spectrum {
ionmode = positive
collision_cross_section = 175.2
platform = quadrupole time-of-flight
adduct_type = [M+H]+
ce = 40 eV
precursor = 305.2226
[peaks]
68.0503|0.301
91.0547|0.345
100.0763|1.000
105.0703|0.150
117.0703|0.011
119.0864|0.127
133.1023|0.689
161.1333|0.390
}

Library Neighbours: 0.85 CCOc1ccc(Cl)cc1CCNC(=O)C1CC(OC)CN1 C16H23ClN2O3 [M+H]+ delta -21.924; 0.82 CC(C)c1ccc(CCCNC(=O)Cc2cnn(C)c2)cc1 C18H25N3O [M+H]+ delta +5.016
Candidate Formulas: C18H28N2O2 (+0.8 ppm), C15H29FN2O3 (-3.0 ppm), C16H33O3P (-4.6 ppm); 9 CHNOPSFCl formulas within 10 ppm
Formula: C18H28N2O2
Precursor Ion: C18H29N2O2+
Fragments: 161.1333 C12H17+; 133.1023 C10H13+; 119.0864 C9H11+; 105.0703 C8H9+; 100.0763 C5H10NO+; 91.0547 C7H7+; 68.0503 C4H6N+
Groups: amide, methoxy, secondary amine, benzene ring, pyrrolidine
Smiles: COC1CNC(C(=O)NC(C)Cc2ccc(C(C)C)cc2)C1
Name: (2R,4S)-4-methoxy-N-{1-[4-(propan-2-yl)phenyl]propan-2-yl}pyrrolidine-2-carboxamide
